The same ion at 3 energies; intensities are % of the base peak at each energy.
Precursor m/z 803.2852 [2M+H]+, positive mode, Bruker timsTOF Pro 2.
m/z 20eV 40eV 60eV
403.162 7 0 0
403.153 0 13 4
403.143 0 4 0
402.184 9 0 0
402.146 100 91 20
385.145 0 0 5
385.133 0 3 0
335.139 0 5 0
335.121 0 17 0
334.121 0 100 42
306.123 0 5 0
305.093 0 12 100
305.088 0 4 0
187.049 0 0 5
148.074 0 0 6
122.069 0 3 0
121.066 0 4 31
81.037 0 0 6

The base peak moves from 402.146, C23H20N3O4+, at the lowest energy to 305.093, C18H13N2O3+, at the highest.
{"fragments": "402.146 C23H20N3O4+; 305.093 C18H13N2O3+; 121.066 C8H9O+", "formula": "C23H19N3O4", "smiles": "COc1cccc(C2c3c(-c4ccccc4O)n[nH]c3C(=O)N2Cc2ccco2)c1", "name": "5-[(furan-2-yl)methyl]-3-(2-hydroxyphenyl)-4-(3-methoxyphenyl)-1H,4H,5H,6H-pyrrolo[3,4-c]pyrazol-6-one"}
